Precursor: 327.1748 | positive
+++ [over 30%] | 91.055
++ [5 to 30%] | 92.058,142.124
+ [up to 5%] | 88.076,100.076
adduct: [M+H]+
neutral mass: 326.1664
candidate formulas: C16H26N2O3S (+3.4 ppm), C9H20F6N6 (+6.6 ppm), C9H23FN8O2S (+8.1 ppm); 37 CHNOPSFCl formulas within 10 ppm
formula: C16H26N2O3S
smiles: CC(C)C(CNS(=O)(=O)Cc1ccccc1)N1CCOCC1
instrument: Bruker timsTOF Pro 2
collision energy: 60 eV
ccs: 171.4
